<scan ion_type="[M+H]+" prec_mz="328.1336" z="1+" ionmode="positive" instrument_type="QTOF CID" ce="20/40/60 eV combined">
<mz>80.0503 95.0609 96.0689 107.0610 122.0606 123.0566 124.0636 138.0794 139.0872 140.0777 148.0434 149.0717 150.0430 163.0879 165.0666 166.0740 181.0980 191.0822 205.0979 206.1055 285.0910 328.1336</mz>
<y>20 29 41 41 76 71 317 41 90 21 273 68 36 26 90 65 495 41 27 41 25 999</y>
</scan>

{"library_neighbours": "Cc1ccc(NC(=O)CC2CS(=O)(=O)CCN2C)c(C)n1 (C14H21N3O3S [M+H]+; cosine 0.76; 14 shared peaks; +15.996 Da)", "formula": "C14H21N3O4S", "smiles": "COc1ccc(NC(=O)CC2CS(=O)(=O)CCN2C)c(C)n1"}
